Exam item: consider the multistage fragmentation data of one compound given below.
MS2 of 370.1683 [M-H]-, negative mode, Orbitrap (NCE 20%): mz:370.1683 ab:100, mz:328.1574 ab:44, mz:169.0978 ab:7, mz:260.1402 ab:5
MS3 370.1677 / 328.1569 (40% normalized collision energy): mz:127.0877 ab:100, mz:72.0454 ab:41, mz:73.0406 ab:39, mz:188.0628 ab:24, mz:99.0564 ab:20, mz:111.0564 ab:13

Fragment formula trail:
C19H21FN5O2-, minus C2H2O gives C17H19FN5O-
Q: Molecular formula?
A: C19H22FN5O2
Q: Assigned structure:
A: c1(-c2ccc(N3CCC(NC(=O)CNC(C)=O)CC3)nn2)cccc(F)c1
